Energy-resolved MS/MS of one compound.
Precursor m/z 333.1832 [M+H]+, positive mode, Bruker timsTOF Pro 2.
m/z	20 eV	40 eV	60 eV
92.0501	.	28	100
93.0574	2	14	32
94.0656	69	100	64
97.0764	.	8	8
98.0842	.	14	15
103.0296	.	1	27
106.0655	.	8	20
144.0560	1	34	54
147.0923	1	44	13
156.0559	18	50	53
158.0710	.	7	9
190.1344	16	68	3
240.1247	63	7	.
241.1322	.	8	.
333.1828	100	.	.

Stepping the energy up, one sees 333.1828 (C19H21N6+) lose its lead to 92.0501 (C6H6N+).
{"formula": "C19H20N6", "smiles": "N#Cc1ccc2ncc(CN3CCN(Cc4cccnc4)CC3)n2c1"}
